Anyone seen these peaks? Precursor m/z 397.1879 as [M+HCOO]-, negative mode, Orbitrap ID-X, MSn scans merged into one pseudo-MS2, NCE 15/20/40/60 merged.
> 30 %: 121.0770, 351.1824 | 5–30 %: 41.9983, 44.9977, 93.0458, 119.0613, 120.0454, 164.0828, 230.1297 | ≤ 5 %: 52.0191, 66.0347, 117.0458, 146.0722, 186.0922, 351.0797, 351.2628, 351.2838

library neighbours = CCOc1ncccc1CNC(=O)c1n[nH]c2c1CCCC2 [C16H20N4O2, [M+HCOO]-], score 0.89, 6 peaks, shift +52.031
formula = C20H24N4O2
rdbe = 11
smiles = C(=O)(NC1CCCN(C(=O)c2ccccc2)C1)c1n[nH]c2c1CCCC2
